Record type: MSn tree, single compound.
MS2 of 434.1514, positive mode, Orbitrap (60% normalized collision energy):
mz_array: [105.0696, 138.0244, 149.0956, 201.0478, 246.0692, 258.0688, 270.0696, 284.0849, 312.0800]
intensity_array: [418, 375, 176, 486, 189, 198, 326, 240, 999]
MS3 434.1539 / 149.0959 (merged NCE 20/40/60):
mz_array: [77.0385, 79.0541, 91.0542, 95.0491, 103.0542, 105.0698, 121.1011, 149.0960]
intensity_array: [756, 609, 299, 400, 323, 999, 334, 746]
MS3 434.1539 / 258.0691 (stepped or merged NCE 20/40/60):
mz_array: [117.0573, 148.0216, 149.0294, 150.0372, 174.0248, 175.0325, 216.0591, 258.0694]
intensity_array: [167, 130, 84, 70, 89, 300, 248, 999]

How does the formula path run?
C24H24N3O3S+, minus C14H11N3O2S gives C10H13O+
C24H24N3O3S+, minus C11H12O2 gives C13H12N3OS+
Adduct	[M+H]+
Formula	C24H23N3O3S
Smiles	Cc1ccc(C)c(OC(C)C(=O)Nc2ccc(-c3csc4nc(C)cc(=O)n34)cc2)c1
